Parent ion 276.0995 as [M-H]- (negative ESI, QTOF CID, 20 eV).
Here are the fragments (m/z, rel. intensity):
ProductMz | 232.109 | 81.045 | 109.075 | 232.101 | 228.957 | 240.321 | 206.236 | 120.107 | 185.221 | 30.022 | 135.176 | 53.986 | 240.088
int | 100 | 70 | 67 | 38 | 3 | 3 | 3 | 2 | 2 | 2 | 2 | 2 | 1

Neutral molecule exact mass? 277.1063. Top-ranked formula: C13H15N3O4. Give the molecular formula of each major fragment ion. 232.109 C12H14N3O2-; 109.075 C6H9N2-. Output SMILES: CC(C)c1cc(C(=O)NCc2ccc(C(=O)O)o2)n[nH]1.
